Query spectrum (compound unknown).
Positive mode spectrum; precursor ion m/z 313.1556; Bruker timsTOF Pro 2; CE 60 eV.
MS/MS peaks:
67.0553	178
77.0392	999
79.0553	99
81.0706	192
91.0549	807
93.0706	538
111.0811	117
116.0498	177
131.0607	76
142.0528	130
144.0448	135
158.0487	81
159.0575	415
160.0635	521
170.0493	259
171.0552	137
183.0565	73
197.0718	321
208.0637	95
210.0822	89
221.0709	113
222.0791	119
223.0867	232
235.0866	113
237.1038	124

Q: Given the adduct [M+H]+, what is the neutral mass? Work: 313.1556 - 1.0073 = 312.1483 Da.
10 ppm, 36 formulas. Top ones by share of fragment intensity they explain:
C11H20N8OS +0.8 ppm, 95%
C18H20N2O3 +3.0 ppm, 95%
C12H21N6O2P +6.3 ppm, 94%
Equal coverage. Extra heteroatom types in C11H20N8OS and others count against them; C18H20N2O3 stands (+3.0 ppm, RDBE 10).
Product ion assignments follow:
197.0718 C12H9N2O+, loss of C6H12O2
170.0493 C10H6N2O+, loss of C8H15O2
160.0635 C9H8N2O+, loss of C9H13O2
159.0575 C9H7N2O+, loss of C9H14O2
93.0706 C7H9+, loss of C11H12N2O3
91.0549 C7H7+, loss of C11H14N2O3
77.0392 C6H5+, loss of C12H16N2O3; phenyl
Observed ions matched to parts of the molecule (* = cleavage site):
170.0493 *C(=O)Nc1ccc(*)c2cccnc12
160.0635 *Nc1ccc(O*)c2cccnc12
159.0575 *Nc1ccc(O*)c2cccnc12
This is N-(5-methoxyquinolin-8-yl)-2-methyl-7-oxabicyclo[2.2.1]heptane-2-carboxamide (C18H20N2O3): C1C2CCC(O2)C1(C)C(=O)Nc1ccc(OC)c2cccnc12
